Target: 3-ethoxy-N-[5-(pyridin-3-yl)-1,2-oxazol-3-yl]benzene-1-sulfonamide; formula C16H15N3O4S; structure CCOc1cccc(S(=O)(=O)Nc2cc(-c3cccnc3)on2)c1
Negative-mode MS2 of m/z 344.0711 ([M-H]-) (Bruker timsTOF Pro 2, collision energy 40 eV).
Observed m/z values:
ions = [(92.0272, 18), (117.0450, 19), (121.0656, 78), (137.0606, 10), (139.9931, 11), (185.0286, 100)]
